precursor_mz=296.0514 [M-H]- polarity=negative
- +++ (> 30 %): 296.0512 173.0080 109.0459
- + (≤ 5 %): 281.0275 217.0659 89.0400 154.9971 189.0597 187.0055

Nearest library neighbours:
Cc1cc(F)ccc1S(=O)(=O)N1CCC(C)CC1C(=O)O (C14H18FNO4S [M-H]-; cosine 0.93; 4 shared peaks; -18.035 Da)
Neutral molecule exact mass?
297.0583
Which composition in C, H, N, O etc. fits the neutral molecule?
C12H12FN3O3S
Major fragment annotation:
281.0275 C11H8FN3O3S-; 173.0080 C7H6FO2S-; 109.0459 C7H6F-
Structural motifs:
methoxy, sulfonamide, benzene ring, aryl fluoride
Resolved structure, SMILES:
COc1ccc(NS(=O)(=O)c2ccc(F)cc2C)nn1
MS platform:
Bruker timsTOF Pro 2
CE:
20/40/60 eV combined
Collision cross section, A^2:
162.6
